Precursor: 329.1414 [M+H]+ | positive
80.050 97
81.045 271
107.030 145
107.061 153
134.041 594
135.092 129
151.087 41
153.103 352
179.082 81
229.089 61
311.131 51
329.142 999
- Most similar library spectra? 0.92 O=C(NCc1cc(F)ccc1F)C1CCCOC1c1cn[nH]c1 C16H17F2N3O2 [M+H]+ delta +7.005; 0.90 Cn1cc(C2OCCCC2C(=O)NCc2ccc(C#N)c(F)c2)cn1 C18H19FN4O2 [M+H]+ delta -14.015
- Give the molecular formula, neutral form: C17H17FN4O2
- Elucidated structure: N#Cc1ccc(CNC(=O)C2CCCOC2c2cn[nH]c2)cc1F
- Which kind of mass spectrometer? Bruker timsTOF Pro 2
- Energy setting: stepped 20/40/60 eV
- Collision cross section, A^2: 171.4
